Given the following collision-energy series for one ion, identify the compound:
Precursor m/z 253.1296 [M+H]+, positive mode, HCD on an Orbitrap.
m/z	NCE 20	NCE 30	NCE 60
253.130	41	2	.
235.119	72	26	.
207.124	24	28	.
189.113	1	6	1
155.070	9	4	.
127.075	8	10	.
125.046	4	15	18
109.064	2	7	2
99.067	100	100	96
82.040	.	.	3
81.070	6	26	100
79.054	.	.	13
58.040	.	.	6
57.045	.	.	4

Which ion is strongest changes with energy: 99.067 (C3H7N4+) at the low end, 81.070 (C6H9+) at the high end.
Formula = C11H16N4O3
Smiles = Cc1nc(NC(=O)C2CCCC(C(=O)O)C2)n[nH]1
